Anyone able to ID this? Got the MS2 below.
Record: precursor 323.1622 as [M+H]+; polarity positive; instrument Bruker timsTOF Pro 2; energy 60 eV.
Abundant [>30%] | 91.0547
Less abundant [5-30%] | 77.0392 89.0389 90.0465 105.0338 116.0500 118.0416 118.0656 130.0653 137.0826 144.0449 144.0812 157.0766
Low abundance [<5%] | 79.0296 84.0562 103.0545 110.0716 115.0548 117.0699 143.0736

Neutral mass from [M+H]+: 323.1622 - 1.0073 = 322.1549 Da.
10 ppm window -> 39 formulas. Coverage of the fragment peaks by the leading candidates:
C14H19FN6O2 -1.3 ppm, 100%
C17H18N6O +2.2 ppm, 100%
C15H23N4O2P -2.9 ppm, 100%
C16H23ClN4O -3.5 ppm, 100%
C14H22N6OS -8.2 ppm, 100%
Tie-break: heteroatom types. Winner C17H18N6O (+2.2 ppm, RDBE 12); runner-up C14H19FN6O2 needs more element kinds.
Fragments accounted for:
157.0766 C10H9N2+, loss of C7H10N4O
137.0826 C6H9N4+, loss of C11H10N2O
116.0500 C8H6N+, loss of C9H13N5O
105.0338 C7H5O+, loss of C10H14N6; benzoyl
91.0547 C7H7+, loss of C10H12N6O; benzyl/tropylium
90.0465 C7H6+, loss of C10H13N6O
89.0389 C7H5+, loss of C10H14N6O
Compound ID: 1-[(4-{2-methyl-5H,6H,7H,8H-[1,2,4]triazolo[1,5-a]pyrazine-7-carbonyl}phenyl)methyl]-1H-pyrazole; molecular formula C17H18N6O; SMILES Cc1nc2n(n1)CCN(C(=O)c1ccc(Cn3cccn3)cc1)C2
